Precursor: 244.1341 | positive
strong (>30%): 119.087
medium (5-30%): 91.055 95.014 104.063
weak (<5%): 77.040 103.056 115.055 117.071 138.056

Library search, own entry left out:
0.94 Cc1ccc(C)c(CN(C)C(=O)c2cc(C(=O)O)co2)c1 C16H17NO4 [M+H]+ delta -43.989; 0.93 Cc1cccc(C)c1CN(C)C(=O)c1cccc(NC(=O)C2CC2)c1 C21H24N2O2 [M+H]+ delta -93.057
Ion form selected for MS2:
[M+H]+
Give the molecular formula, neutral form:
C15H17NO2
Q: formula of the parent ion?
C15H18NO2+
Exercise: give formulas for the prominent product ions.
138.056 C7H8NO2+; 119.087 C9H11+; 117.071 C9H9+; 104.063 C8H8+; 103.056 C8H7+; 95.014 C5H3O2+; 91.055 C7H7+; 77.040 C6H5+
What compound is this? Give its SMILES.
c1(CN(C)C(=O)c2ccco2)ccc(C)cc1C
Which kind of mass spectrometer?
Bruker timsTOF Pro 2
Collision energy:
stepped 20/40/60 eV
